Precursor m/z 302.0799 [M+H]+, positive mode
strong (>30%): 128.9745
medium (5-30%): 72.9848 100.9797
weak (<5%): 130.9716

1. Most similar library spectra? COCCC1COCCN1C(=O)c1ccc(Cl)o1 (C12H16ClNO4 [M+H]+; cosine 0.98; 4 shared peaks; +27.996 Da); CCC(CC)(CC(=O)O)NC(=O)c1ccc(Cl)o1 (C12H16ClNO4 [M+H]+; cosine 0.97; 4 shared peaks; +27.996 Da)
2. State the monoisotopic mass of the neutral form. 301.0717
3. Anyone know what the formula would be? C13H16ClNO5
4. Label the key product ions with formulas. 128.9745 C5H2ClO2+, 100.9797 C4H2ClO+, 72.9848 C3H2Cl+
5. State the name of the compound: 3-[1-(5-chlorofuran-2-yl)-N-[(oxolan-2-yl)methyl]formamido]propanoic acid
6. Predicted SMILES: O=C(O)CCN(CC1CCCO1)C(=O)c1ccc(Cl)o1
7. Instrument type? Bruker timsTOF Pro 2
8. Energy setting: 60 eV
9. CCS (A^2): 163.5
